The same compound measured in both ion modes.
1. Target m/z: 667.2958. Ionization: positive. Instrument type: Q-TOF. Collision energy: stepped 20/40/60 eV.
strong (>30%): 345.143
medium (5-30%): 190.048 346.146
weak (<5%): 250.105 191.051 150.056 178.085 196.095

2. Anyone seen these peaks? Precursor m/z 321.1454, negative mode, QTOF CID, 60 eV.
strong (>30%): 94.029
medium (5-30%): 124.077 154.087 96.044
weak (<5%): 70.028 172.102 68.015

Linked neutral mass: 322.1533 from 667.2958 as [2M+Na]+, 322.1527 from 321.1454 as [M-H]-
{"formula": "C16H22N2O5", "fragments": "from the [2M+Na]+ precursor, 345.143 C16H22N2NaO5+, 250.105 C11H17NNaO4+, 190.048 C8H9NNaO3+", "smiles": "O=C(O)CCN(C(=O)CCn1ccccc1=O)C1CCOCC1"}
